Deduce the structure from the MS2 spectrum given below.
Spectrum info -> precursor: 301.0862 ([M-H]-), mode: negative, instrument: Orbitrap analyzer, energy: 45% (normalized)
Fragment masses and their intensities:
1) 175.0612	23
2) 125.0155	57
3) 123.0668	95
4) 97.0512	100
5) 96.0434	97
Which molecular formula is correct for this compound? C15H15ClN4O. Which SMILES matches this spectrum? o1c(CNc2n[nH]c(C)n2)ccc1-c1cccc(Cl)c1C.
